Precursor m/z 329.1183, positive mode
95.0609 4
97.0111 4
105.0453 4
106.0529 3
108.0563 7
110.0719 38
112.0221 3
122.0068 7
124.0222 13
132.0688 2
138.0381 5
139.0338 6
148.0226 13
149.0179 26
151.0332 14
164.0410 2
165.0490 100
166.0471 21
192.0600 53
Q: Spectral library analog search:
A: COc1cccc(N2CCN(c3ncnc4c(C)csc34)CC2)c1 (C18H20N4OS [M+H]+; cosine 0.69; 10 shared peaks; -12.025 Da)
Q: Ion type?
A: [M+H]+
Q: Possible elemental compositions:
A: C15H16N6OS (+1.2 ppm), C7H17F5N6OS (+1.7 ppm), C10H11F3N10 (-3.1 ppm), C17H22F2S2 (-6.3 ppm); 67 CHNOPSFCl formulas within 10 ppm
Q: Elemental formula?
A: C15H16N6OS
Q: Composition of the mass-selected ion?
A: C15H17N6OS+
Q: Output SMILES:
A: n1cnc(NC2CCN(c3cnn(C)c3)C2=O)c2scc(C)c12
Q: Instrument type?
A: Bruker timsTOF Pro 2
Q: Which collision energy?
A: 60 eV
Q: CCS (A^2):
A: 181.3
